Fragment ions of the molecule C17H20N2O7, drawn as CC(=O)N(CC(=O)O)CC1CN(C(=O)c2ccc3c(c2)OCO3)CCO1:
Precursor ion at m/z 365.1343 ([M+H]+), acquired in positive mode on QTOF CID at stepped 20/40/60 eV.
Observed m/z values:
98.060 <26>(C5H8NO+)  121.029 <227>(C7H5O2+)  149.024 <1000>(C8H5O3+)  171.114 <70>(C8H15N2O2+)  199.109 <126>(C9H15N2O3+)  277.118 <21>(C14H17N2O4+)  323.123 <122>(C15H19N2O6+)  365.135 <162>(C17H21N2O7+)
Ion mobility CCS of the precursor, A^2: 181.8
